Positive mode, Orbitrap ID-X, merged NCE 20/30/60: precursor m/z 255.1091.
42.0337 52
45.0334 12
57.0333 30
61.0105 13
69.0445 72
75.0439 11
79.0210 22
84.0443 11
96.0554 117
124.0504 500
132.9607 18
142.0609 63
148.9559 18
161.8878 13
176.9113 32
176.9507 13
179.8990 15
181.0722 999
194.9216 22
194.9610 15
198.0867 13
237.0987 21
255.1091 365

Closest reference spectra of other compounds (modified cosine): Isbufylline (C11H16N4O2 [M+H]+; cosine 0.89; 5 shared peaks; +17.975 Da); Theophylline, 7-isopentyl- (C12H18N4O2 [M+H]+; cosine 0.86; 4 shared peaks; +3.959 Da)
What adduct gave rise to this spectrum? [M+H]+
Mass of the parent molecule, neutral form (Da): 254.1015
Possible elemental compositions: C10H14N4O4 (+1.3 ppm), C8H16F2N4OS (+2.1 ppm), C10H22O3S2 (+3.1 ppm), C7H15FN4O5 (-3.2 ppm), C13H13F3N2 (-5.0 ppm); 7 CHNOPSFCl formulas within 5 ppm
State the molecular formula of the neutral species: C10H14N4O4
Product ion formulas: 181.0722 C7H9N4O2+; 57.0333 C3H5O+
What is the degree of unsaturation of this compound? 6
What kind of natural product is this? Alkaloids / Pseudoalkaloids
Which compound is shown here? dyphylline
Propose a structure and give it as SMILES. Cn1c(=O)c2c(ncn2CC(O)CO)n(C)c1=O
